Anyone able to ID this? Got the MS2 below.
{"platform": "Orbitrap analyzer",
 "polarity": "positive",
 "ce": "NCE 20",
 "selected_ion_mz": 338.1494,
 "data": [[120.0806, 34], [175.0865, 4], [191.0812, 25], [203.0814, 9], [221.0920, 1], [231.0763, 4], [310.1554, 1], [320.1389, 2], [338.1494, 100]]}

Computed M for [M+H]+: 338.1494 - 1.0073 = 337.1421
Filtering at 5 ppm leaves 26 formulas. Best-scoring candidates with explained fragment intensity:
C9H17F2N9O3 -0.4 ppm, 100%
C14H20ClN7O +1.0 ppm, 100%
C19H19N3O3 -1.5 ppm, 100%
C12H19N9OS -3.6 ppm, 100%
Tie-break: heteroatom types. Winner C19H19N3O3 (-1.5 ppm, RDBE 12); runner-up C9H17F2N9O3 needs more element kinds.
Can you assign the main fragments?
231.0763 C12H11N2O3+, loss of C7H9N
203.0814 C11H11N2O2+, loss of C8H9NO
191.0812 C10H11N2O2+, loss of C9H9NO
175.0865 C10H11N2O+, loss of C9H9NO2
120.0806 C8H10N+, loss of C11H10N2O3
In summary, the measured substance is CCc1nnc(-c2cccc(OCC(=O)Nc3ccccc3C)c2)o1, of composition C19H19N3O3.
Closely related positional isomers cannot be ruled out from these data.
